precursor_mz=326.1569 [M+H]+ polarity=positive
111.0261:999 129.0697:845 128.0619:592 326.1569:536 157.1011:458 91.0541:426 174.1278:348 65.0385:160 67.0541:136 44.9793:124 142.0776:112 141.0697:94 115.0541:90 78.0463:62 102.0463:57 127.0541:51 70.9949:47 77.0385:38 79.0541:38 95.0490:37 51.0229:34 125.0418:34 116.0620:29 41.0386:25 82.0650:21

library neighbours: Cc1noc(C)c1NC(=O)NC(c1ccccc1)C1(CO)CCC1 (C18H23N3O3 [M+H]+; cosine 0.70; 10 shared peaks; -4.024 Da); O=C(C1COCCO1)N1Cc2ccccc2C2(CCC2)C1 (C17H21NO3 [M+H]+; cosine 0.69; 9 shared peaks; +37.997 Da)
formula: C20H23NOS
precursor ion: C20H24NOS+
fragments: 174.1278 C12H16N+; 157.1011 C12H13+; 129.0697 C10H9+; 128.0619 C10H8+; 111.0261 C6H7S+; 91.0541 C7H7+; 67.0541 C5H7+; 65.0385 C5H5+
diagnostic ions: 91.0541 = benzyl/tropylium
name: 3-(3-methylthiophen-2-yl)-1-{6-phenyl-2-azaspiro[3.3]heptan-2-yl}propan-1-one
smiles: C(Cc1sccc1C)C(=O)N1CC2(CC(c3ccccc3)C2)C1
instrument: Orbitrap ID-X, MSn scans merged into one pseudo-MS2
collision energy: stepped or merged NCE 20/30/40/60
